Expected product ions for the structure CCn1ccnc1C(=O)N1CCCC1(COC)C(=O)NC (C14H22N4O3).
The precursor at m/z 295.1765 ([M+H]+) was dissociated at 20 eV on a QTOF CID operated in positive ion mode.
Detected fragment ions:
High, >30%:
236.140 [C12H18N3O2+]	264.135 [C13H18N3O3+]
Mid, 5-30%:
114.092 [C6H12NO+]	263.151 [C13H19N4O2+]
Low, <5%:
123.056 [C6H7N2O+]	204.114 [C11H14N3O+]
